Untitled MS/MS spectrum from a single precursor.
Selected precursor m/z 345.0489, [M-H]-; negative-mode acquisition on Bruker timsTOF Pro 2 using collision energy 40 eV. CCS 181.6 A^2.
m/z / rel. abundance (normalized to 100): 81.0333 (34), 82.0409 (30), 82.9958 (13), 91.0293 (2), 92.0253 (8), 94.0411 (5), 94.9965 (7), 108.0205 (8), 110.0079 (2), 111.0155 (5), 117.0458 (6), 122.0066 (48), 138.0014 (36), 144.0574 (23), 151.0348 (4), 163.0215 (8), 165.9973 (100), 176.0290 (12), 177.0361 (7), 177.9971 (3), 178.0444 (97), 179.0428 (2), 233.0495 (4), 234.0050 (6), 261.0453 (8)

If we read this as [M-H]-, the neutral should be 345.0489 + 1.0073 = 346.0562 Da.
The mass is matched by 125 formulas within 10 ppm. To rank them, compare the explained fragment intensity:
C15H14N4O2S2 +1.0 ppm, 100%
C11H10F3N6O2P +2.0 ppm, 100%
C12H15FN4O3S2 -2.3 ppm, 100%
C10H9F3N8OS -3.0 ppm, 100%
Tie-break: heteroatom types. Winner C15H14N4O2S2 (+1.0 ppm, RDBE 11); runner-up C11H10F3N6O2P needs more element kinds.
Explaining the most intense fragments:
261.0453 C11H9N4O2S-, loss of C4H4S
178.0444 C8H8N3S-, loss of C7H5NO2S
176.0290 C8H6N3S-, loss of C7H7NO2S
165.9973 C7H4NO2S-, loss of C8H9N3S
138.0014 C6H4NOS-, loss of C9H9N3OS
122.0066 C6H4NS-, loss of C9H9N3O2S
108.0205 C4H2N3O-, loss of C11H11NOS2
82.9958 C4H3S-, loss of C11H10N4O2S
82.0409 C3H4N3-, loss of C12H9NO2S2
Observed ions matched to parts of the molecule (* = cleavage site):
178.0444 *Nc1ccnn1Cc1ccsc1
176.0290 *Nc1ccnn1Cc1ccsc1
165.9973 *C(=O)CNC(=O)c1ccsc1
138.0014 *CNC(=O)c1ccsc1
So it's O=C(CNC(=O)c1ccsc1)Nc1ccnn1Cc1ccsc1, which fits C15H14N4O2S2.
